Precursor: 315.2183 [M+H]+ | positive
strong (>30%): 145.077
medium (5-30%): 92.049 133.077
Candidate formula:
C18H26N4O
Present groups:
amide; secondary amine; pyridine; piperidine; imidazole
What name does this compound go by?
1-{3-ethyl-4-[({7-methylimidazo[1,2-a]pyridin-3-yl}methyl)amino]piperidin-1-yl}ethan-1-one
Canonical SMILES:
CCC1CN(C(C)=O)CCC1NCc1cnc2cc(C)ccn12
MS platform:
Bruker timsTOF Pro 2
Energy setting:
stepped 20/40/60 eV
CCS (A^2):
177.5
